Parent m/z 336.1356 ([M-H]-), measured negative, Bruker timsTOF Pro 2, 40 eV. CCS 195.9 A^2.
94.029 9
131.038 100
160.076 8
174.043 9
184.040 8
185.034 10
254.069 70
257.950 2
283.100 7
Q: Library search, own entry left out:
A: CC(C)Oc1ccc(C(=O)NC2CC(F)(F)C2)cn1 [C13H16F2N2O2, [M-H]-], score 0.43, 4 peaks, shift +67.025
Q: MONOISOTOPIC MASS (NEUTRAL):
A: 337.1426
Q: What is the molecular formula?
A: C19H19N3O3
Q: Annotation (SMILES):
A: CCOc1ccc2cc(C(=O)N(CCC#N)Cc3ccco3)[nH]c2c1
